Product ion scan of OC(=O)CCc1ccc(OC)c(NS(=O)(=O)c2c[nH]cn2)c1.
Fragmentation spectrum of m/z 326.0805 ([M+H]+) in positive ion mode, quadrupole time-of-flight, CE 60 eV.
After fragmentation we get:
strong (>30%): 134.0607 106.0657
medium (5-30%): 180.0665 162.0556 136.0762 121.0528
weak (<5%): 152.0713 150.0917 120.0454 107.0493 93.0577 91.0547 79.0551 77.0395
